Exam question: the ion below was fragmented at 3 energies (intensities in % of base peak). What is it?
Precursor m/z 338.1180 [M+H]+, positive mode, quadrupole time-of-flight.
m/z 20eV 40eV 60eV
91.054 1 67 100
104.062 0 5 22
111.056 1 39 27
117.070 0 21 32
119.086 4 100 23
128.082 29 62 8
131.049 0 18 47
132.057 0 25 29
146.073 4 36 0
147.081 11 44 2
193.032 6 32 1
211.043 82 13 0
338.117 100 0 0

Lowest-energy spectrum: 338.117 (C15H20N3O4S+) on top. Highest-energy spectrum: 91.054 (C7H7+) on top.
Annotate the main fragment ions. 211.043 C10H11O3S+; 193.032 C10H9O2S+; 147.081 C10H11O+; 131.049 C9H7O+; 128.082 C5H10N3O+; 119.086 C9H11+; 117.070 C9H9+; 111.056 C5H7N2O+
Assigned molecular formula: C15H19N3O4S
Structure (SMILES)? CCCc1nnc(NS(=O)(=O)c2cccc3c2OC(C)(C)C3)o1
Name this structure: 2,2-dimethyl-N-(5-propyl-1,3,4-oxadiazol-2-yl)-2,3-dihydro-1-benzofuran-7-sulfonamide
